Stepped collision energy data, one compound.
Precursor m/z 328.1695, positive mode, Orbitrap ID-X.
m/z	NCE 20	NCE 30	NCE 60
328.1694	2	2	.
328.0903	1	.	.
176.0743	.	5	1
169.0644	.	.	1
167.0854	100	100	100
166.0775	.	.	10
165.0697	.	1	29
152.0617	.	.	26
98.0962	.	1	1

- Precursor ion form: [M+H]+
- Identify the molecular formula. C23H21NO
- Predicted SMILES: O=C(NC(c1ccccc1)c1ccccc1)C1CC1c1ccccc1
- Name: N-benzhydryl-2-phenylcyclopropane-1-carboxamide
